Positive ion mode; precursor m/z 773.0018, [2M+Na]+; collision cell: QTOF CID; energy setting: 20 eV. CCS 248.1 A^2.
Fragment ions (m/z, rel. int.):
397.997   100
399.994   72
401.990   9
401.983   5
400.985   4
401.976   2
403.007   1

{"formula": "C13H14Cl2F3NO2S"}
